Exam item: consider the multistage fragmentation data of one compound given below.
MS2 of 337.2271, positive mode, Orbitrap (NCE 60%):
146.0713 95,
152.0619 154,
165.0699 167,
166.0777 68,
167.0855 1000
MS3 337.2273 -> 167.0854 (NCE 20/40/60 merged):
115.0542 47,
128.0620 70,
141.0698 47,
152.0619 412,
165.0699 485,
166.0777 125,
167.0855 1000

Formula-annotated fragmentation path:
C22H29N2O+ -(C9H18N2O)-> C13H11+
Which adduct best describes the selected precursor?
[M+H]+
Elemental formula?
C22H28N2O
Enter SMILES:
CC(C)(C)NC(=O)C1CCN(C(c2ccccc2)c2ccccc2)C1
